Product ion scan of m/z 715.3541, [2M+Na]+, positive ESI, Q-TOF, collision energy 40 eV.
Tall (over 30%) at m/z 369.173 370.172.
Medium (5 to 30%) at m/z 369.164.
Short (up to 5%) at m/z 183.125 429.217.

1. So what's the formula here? C18H26N4OS
2. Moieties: urea; pyrrolidine; thiazole
3. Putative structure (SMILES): O=C(NCCc1csc(N2CCCC2)n1)N1CC2CC=CCC2C1
